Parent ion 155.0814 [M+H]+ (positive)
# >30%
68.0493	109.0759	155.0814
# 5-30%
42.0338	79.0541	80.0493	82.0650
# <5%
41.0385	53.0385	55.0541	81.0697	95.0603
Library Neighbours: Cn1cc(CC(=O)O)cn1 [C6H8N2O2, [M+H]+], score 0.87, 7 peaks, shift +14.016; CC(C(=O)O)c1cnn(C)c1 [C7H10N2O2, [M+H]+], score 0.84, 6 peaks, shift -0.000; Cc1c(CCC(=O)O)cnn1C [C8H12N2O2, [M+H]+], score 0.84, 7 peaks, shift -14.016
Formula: C7H10N2O2
Smiles: Cc1cc(C)n(CC(=O)O)n1
Instrument: Orbitrap ID-X, MSn scans merged into one pseudo-MS2
Collision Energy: merged NCE 20/30/40/60
